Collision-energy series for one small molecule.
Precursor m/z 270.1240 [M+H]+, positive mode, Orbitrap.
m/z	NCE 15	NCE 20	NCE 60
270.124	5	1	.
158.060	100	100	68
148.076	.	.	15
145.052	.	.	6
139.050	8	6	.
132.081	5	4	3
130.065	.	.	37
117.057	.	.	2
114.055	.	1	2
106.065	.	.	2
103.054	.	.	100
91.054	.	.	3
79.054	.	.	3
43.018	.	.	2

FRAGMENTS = 158.060 C10H8NO+; 130.065 C9H8N+
FORMULA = C15H15N3O2
SMILES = Cc1ccc2[nH]c(C(=O)NCc3cc(C)on3)cc2c1
